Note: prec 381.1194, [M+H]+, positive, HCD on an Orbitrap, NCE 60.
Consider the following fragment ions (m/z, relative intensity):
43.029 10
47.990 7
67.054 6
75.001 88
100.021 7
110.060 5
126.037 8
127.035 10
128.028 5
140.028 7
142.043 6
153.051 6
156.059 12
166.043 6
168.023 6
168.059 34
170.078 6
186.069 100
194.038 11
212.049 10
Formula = C17H18F2N4O2S
Smiles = O=C(Nc1nnc(C2CCOCC2)s1)NC1CC1c1c(F)cccc1F
